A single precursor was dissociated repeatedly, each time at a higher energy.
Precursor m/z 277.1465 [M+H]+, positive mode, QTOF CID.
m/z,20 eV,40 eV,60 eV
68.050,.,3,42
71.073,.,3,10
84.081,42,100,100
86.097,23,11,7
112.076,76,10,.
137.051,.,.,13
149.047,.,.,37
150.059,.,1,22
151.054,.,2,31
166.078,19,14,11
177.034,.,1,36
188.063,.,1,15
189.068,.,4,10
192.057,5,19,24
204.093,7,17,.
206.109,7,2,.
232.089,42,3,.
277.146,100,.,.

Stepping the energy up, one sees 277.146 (C14H18FN4O+) lose its lead to 84.081 (C5H10N+).
What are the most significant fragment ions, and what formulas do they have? 232.089 C12H11FN3O+, 204.093 C11H11FN3+, 192.057 C9H7FN3O+, 188.063 C10H7FN3+, 166.078 C8H9FN3+, 150.059 C8H7FN2+, 137.051 C7H6FN2+, 112.076 C6H10NO+. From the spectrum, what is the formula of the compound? C14H17FN4O. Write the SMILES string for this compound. CN(C)C1(C(=O)Nc2nc3cc(F)ccc3n2C)CC1. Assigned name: 1-(dimethylamino)-N-(5-fluoro-1-methyl-1H-1,3-benzodiazol-2-yl)cyclopropane-1-carboxamide.
